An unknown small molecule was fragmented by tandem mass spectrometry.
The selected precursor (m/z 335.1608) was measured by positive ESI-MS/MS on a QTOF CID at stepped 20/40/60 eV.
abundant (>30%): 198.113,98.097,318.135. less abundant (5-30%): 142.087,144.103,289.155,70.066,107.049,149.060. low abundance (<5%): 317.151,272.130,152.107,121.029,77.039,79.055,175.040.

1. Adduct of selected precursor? [M+H]+
2. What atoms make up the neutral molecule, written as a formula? C17H22N2O5
3. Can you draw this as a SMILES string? CC1CCCN(C(=O)CCOc2ccc(C(N)=O)cc2)C1C(=O)O
